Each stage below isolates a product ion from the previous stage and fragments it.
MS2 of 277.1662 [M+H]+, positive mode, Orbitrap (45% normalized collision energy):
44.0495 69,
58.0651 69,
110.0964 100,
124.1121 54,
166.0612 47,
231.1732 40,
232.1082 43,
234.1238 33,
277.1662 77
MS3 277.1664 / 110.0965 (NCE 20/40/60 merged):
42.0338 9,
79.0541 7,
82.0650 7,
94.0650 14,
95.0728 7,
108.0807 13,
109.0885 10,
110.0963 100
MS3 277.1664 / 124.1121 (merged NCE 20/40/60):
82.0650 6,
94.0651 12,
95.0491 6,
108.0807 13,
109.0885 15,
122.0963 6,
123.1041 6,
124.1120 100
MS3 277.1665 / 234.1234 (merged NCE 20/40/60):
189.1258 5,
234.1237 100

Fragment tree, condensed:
C14H21N4O2+, minus C7H9N3O2 gives C7H12N+
C14H21N4O2+, minus C6H7N3O2 gives C8H14N+
C14H21N4O2+, minus C2H5N gives C12H16N3O2+
{"formula": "C14H20N4O2", "smiles": "C1C2CN(C)CCC2CN1c1ccc([N+](=O)[O-])c(C)n1"}
